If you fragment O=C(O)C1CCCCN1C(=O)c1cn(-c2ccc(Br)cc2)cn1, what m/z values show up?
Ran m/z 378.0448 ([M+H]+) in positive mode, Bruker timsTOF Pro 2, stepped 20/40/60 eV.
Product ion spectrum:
mass/charge & relative abundance & assignment \\
378.0457 & 241 & C16H17BrN3O3+ \\
332.0401 & 232 & C15H15BrN3O+ \\
266.9774 & 92 &  \\
248.9663 & 1000 & C10H6BrN2O+ \\
193.9605 & 105 &  \\
181.9602 & 44 &  \\
170.0478 & 107 & C10H6N2O+ \\
154.9496 & 22 & C6H4Br+ \\
142.0530 & 142 & C9H6N2+ \\
115.0422 & 35 &  \\
84.0816 & 139 & C5H10N+ \\
